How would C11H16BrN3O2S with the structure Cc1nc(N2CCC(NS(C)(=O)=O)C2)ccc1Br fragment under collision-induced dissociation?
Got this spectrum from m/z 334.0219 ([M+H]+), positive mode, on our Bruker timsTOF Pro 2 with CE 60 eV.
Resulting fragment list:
>30%: 132.0680 [C8H8N2+], 142.9495, 169.9603 [C6H5BrN+], 170.9680 [C6H6BrN+], 171.9765, 198.9870, 210.9874 | 5-30%: 159.0936, 173.9694, 186.9871, 209.9958, 222.9872
